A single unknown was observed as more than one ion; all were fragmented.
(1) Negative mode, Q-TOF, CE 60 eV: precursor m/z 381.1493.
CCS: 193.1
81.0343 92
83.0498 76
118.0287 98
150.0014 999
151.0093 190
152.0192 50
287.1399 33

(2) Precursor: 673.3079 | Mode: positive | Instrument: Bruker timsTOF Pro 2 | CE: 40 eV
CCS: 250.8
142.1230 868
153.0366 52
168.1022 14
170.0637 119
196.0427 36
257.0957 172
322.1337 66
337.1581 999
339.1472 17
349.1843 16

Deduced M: 336.1511 from 381.1493 as [M+HCOO]-; 336.1503 from 673.3079 as [2M+H]+.
Neutral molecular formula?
C17H24N2O3S
Top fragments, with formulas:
from the [2M+H]+ precursor, 337.1581 C17H25N2O3S+; 257.0957 C11H17N2O3S+; 170.0637 C8H12NOS+; 153.0366 C8H9OS+; 142.1230 C8H16NO+
Please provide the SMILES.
CS(=O)c1ccc(CNC(=O)N2CCOC3(CCCC3)C2)cc1
